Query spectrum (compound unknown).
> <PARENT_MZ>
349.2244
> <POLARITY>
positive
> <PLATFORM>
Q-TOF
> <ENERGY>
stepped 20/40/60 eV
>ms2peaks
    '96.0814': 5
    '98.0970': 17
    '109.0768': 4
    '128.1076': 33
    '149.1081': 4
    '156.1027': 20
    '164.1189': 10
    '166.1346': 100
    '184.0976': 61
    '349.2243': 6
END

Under [M+H]+, neutral M equals 349.2244 - 1.0073 = 348.2171 Da.
Tolerance 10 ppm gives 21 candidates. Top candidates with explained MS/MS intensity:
C11H28N10OS +0.9 ppm, 100%
C18H28N4O3 +2.8 ppm, 100%
C12H29N8O2P +5.8 ppm, 100%
C11H25FN10O2 +7.3 ppm, 100%
Result: C18H28N4O3 (+2.8 ppm, RDBE 7). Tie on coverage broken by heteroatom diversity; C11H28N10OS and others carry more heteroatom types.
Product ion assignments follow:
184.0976 C9H14NO3+, loss of C9H15N3
166.1346 C9H16N3+, loss of C9H13NO3
164.1189 C9H14N3+, loss of C9H15NO3
156.1027 C8H14NO2+, loss of C10H15N3O
149.1081 C9H13N2+, loss of C9H16N2O3
128.1076 C7H14NO+, loss of C11H15N3O2
109.0768 C6H9N2+, loss of C12H20N2O3
98.0970 C6H12N+, loss of C12H17N3O3
96.0814 C6H10N+, loss of C12H19N3O3
Which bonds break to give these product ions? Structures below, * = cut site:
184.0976 *C(=O)CN1CCCCC(OC)C1=O
166.1346 *N1CCC(c2cc(C)n[nH]2)CC1
164.1189 *N1CCC(c2cc(C)n[nH]2)CC1
156.1027 *CN1CCCCC(OC)C1=O
Confirmed: C1(c2cc(C)n[nH]2)CCN(C(=O)CN2CCCCC(OC)C2=O)CC1 (C18H28N4O3).
